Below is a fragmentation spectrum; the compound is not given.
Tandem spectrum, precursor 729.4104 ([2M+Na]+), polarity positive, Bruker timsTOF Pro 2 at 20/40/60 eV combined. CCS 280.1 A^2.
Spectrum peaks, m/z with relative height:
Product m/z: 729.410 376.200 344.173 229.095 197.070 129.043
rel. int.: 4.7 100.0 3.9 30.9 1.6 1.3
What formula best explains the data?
C21H27N3O2
Please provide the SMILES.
COC(C)CC(=O)Nc1ncccc1CN1CCc2ccccc2CC1
